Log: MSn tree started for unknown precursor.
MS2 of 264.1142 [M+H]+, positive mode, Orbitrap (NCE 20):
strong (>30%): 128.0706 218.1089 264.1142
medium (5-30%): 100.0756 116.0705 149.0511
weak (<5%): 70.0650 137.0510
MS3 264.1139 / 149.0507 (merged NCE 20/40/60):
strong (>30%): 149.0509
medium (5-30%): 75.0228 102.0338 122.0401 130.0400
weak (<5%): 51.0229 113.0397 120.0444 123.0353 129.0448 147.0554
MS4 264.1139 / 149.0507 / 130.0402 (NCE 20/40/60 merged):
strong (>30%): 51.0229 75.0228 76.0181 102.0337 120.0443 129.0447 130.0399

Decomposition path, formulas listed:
C13H15FN3O2+, minus C5H9NO2 gives C8H6FN2+
- Write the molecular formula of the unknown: C13H14FN3O2
- Library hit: (2R)-1-[(4-fluoro-1H-1,3-benzodiazol-2-yl)methyl]pyrrolidine-2-carboxylic acid
- Identify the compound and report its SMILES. O=C(O)C1CCCN1Cc1nc2c(F)cccc2[nH]1
